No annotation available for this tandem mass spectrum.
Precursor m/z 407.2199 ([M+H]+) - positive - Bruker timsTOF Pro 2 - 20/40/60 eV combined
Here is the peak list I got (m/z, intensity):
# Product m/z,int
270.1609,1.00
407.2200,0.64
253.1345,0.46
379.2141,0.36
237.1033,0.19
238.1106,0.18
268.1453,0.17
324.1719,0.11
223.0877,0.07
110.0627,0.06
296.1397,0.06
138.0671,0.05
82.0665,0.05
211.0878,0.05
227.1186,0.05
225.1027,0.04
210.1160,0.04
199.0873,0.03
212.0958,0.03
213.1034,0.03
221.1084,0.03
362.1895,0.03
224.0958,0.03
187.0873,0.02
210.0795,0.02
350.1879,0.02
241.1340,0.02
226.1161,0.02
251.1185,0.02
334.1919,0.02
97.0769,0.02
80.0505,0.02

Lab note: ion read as [M+H]+, so M = 407.2199 - 1.0073 = 406.2126 Da.
Formula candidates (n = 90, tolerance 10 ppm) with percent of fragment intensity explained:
C13H28FN10O2P +1.9 ppm, 94%
C22H26N6O2 +2.2 ppm, 94%
C19H30ClF3N4 +3.7 ppm, 83%
C14H30N8O4S +3.8 ppm, 86%
C17H27ClN10 +4.3 ppm, 83%
Candidate C22H26N6O2 preferred (+2.2 ppm, RDBE 13); candidates such as C13H28FN10O2P achieve the same coverage only with more heteroatom kinds.
The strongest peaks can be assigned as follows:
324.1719 C19H22N3O2+, loss of C3H5N3
296.1397 C17H18N3O2+, loss of C5H9N3
270.1609 C16H20N3O+, loss of C6H7N3O
268.1453 C16H18N3O+, loss of C6H9N3O
253.1345 C16H17N2O+, loss of C6H10N4O
237.1033 C15H13N2O+, loss of C7H14N4O
223.0877 C14H11N2O+, loss of C8H16N4O
Cleaved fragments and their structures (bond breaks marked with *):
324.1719 *CCC(=O)N1CCC(c2nccc(-c3ccccc3OC)n2)CC1
296.1397 *C(=O)N1CCC(c2nccc(-c3ccccc3OC)n2)CC1
270.1609 *N1CCC(c2nccc(-c3ccccc3OC)n2)CC1
268.1453 *N1CCC(c2nccc(-c3ccccc3OC)n2)CC1
Structure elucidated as COc1ccccc1-c1ccnc(C2CCN(C(=O)CCCc3c[nH]nn3)CC2)n1; its formula is C22H26N6O2.
